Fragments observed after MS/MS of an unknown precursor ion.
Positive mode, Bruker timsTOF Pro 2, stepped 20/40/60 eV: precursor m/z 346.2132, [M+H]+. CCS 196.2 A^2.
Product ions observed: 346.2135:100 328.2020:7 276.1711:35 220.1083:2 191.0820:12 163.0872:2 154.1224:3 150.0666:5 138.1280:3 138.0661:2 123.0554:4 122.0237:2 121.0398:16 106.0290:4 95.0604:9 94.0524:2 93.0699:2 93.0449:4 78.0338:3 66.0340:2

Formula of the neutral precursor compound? C19H27N3O3
Give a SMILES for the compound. CC(C)C(=O)Nc1cc(C(=O)N2CCC(C3CCCO3)CC2)ccn1
